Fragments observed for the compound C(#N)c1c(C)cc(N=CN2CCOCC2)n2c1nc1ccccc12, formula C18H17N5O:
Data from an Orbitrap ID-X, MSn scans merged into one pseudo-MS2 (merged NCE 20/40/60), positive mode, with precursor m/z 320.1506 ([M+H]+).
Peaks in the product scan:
181.0634[57]|181.0760[71] = C12H9N2+|194.0712[50] = C12H8N3+|206.0712[49] = C13H8N3+|207.0791[149] = C13H9N3+|208.0868[611] = C13H10N3+|223.0976[352] = C13H11N4+|233.0821[222] = C14H9N4+|234.0899[65]|235.0977[598] = C14H11N4+|249.1132[110] = C15H13N4+|320.1504[1000] = C18H18N5O+
